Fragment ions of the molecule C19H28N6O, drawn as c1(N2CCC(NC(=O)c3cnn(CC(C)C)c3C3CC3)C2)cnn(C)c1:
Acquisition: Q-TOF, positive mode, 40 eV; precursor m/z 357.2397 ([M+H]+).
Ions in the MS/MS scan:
m/e	rel. int.	ion
80.050	11	C5H6N+
107.061	57	C6H7N2+
135.056	56	C7H7N2O+
150.103	3	C8H12N3+
163.123	56	C10H15N2+
191.119	100	C11H15N2O+
